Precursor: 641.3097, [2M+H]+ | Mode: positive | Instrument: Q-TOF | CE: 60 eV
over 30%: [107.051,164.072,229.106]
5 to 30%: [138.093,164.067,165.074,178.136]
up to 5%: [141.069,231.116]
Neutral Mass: 320.1525
Formula: C20H20N2O2
Groups: amide; secondary amine; benzene ring
Smiles: NC(=O)COc1ccc(CNCc2ccc3ccccc3c2)cc1
